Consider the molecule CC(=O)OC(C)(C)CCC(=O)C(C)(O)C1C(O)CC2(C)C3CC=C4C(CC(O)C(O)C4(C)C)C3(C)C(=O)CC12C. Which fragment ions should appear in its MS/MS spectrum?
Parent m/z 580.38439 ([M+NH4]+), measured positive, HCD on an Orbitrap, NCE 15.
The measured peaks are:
113.09575[15] = C7H13O+
167.10655[3] = C10H15O2+
449.30557[3] = C30H41O3+
467.31628[7] = C30H43O4+
485.32654[31] = C30H45O5+
503.33676[100] = C30H47O6+
580.38446[3]
